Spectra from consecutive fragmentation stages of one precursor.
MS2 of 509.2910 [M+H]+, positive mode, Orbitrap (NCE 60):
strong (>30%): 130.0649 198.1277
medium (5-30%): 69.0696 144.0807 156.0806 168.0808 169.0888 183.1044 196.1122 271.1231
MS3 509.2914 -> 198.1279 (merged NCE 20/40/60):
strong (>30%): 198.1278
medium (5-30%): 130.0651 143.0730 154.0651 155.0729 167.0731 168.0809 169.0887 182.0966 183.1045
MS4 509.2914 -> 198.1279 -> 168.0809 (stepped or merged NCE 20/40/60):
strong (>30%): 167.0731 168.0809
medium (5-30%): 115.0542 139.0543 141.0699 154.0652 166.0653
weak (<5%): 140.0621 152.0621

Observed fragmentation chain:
C32H37N4O2+ -(C18H21N3O2)-> C14H16N+ -(C2H6)-> C12H10N+
Identify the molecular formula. C32H36N4O2
Annotation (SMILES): C=CC(C)(C)C12CC3C(=O)N4C(CC5(C(C)(C)C=C)c6ccccc6NC45)C(=O)N3C1Nc1ccccc12
Which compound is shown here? Amauromine
